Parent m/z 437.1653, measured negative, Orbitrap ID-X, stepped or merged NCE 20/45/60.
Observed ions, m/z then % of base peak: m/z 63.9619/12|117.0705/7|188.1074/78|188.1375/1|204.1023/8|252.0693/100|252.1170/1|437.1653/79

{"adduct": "[M-H]-", "precursor_ion": "C23H25N4O3S-", "fragments": "252.0693 C12H14NO3S-, 188.1074 C12H14NO-, 63.9619 O2S-", "formula": "C23H26N4O3S", "smiles": "CC(=O)N1CCc2ccc(S(=O)(=O)Nc3cc(-c4cc(C)cc(C)c4)[nH]n3)cc2CC1"}
